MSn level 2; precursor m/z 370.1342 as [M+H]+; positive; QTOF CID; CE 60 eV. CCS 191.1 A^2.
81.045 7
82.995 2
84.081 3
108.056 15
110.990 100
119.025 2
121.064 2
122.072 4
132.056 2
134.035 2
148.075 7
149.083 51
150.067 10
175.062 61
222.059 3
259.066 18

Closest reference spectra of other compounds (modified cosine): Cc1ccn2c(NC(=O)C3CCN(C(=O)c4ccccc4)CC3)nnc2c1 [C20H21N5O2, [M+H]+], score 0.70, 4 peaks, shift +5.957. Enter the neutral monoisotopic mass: 369.1259. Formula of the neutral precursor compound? C18H19N5O2S. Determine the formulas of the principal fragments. 222.059 C11H12NO2S+; 175.062 C8H7N4O+; 149.083 C7H9N4+; 110.990 C5H3OS+. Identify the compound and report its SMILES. Cc1nc2ccc(NC(=O)C3CCCCN3C(=O)c3cccs3)cn2n1.
